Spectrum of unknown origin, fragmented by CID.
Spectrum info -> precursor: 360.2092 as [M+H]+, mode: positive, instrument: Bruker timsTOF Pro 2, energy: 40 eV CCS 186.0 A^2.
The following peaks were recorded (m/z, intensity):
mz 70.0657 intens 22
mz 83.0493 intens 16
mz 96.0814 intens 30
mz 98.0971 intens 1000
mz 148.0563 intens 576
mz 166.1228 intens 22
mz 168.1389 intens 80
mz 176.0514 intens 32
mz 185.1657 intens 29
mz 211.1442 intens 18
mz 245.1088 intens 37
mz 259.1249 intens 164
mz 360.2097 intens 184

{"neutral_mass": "359.2009", "precursor_ion": "C20H27FN3O2+", "fragments": "259.1249 C15H16FN2O+; 245.1088 C14H14FN2O+; 168.1389 C10H18NO+; 148.0563 C9H7FN+; 98.0971 C6H12N+", "formula": "C20H26FN3O2", "rdbe": "9", "groups": "amide, tertiary amine, benzene ring, indole, piperidine, aryl fluoride", "smiles": "O=C(Cc1c[nH]c2ccc(F)cc12)NC1CCN(CC2CCOC2)CC1", "name": "2-(5-fluoro-1H-indol-3-yl)-N-{1-[(oxolan-3-yl)methyl]piperidin-4-yl}acetamide"}
